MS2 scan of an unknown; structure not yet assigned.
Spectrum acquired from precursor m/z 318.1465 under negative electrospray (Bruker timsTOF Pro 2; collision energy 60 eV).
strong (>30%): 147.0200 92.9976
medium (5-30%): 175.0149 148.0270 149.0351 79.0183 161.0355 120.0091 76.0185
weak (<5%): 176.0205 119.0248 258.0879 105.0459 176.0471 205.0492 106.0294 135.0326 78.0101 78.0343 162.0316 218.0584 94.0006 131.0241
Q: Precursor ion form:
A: [M-H]-
Q: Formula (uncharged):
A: C16H21N3O4
Q: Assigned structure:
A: CCCC1(CO)CCN(C(=O)c2c(C)oc3nc[nH]c(=O)c23)C1
